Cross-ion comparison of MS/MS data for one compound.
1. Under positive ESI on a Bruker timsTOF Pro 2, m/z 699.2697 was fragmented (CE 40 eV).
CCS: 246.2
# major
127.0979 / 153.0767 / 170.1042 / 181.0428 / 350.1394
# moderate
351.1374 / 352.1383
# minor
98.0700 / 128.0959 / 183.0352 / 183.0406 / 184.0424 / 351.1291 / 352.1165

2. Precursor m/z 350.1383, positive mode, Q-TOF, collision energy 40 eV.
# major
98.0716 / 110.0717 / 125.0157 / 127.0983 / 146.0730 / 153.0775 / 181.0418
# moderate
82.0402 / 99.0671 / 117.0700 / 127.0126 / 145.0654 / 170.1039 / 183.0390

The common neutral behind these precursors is 349.1312 from 699.2697 as [2M+H]+, 349.1310 from 350.1383 as [M+H]+.
formula	C16H20ClN5O2
fragments	from the [2M+H]+ precursor, 170.1042 C6H12N5O+; 153.0767 C6H9N4O+; 127.0979 C5H11N4+
smiles	CCn1cnnc1CNC(=O)NC1CCCOc2cc(Cl)ccc21
name	1-(8-chloro-2,3,4,5-tetrahydro-1-benzoxepin-5-yl)-3-[(4-ethyl-4H-1,2,4-triazol-3-yl)methyl]urea
